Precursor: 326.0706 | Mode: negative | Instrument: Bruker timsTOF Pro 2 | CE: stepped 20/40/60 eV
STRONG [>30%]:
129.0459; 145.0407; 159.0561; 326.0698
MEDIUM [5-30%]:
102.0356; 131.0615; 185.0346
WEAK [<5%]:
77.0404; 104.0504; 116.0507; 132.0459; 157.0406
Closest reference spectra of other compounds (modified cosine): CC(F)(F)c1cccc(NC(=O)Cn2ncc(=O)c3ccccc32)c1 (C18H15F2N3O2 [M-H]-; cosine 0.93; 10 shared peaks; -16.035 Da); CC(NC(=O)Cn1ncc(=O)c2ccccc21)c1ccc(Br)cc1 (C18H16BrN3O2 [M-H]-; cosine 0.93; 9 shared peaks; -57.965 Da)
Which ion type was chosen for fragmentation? [M-H]-
exact_mass_neutral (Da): 327.0775
Possible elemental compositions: C17H14ClN3O2 (+1.3 ppm), C13H20Cl2FNO3 (-7.8 ppm), C10H19ClN3O5P (+8.5 ppm), C20H10FN3O (-8.9 ppm); 72 CHNOPSFCl formulas within 10 ppm
What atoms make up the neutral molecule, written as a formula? C17H14ClN3O2
Propose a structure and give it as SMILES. Cc1c(Cl)cccc1NC(=O)Cn1ncc(=O)c2ccccc21
